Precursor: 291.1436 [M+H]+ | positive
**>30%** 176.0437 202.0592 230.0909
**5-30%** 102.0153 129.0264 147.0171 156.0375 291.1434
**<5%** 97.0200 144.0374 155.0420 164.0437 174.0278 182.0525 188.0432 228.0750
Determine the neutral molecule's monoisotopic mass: 290.1354
Formulas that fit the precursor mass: C9H19ClN8O (-2.5 ppm), C12H17F3N4O (+3.0 ppm), C14H26O2S2 (-3.8 ppm); 21 CHNOPSFCl formulas within 10 ppm
Molecular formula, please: C12H17F3N4O
What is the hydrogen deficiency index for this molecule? 5
Annotation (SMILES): OCCNC1CCN(c2nccc(C(F)(F)F)n2)CC1
MS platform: Bruker timsTOF Pro 2
Energy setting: stepped 20/40/60 eV
CCS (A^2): 165.8
